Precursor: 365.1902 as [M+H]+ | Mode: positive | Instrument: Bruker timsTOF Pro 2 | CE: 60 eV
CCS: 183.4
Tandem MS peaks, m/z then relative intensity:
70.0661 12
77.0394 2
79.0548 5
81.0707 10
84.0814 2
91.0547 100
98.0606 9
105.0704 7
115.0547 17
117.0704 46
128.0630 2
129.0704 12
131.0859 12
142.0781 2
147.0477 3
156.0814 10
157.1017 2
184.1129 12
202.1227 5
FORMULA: C19H28N2O3S
GROUPS: urea; benzene ring; pyrrolidine
SMILES: O=C(NCC1CCS(=O)(=O)CC1)N1CCCC1CCc1ccccc1
